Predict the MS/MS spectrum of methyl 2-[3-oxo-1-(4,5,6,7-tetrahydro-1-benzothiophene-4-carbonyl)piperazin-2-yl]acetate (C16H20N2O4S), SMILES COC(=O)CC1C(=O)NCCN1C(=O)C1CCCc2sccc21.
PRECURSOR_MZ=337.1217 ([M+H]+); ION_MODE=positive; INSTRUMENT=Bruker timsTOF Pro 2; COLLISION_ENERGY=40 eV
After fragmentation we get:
big peaks [>30%]: 137.0421 [C8H9S+]. mid-size peaks [5-30%]: 99.0555 [C4H7N2O+], 208.0795 [C11H14NOS+]. small peaks [<5%]: 97.0106 [C5H5S+], 103.0542, 113.0704 [C5H9N2O+], 139.0372 [C7H7O3+], 141.0670 [C6H9N2O2+].
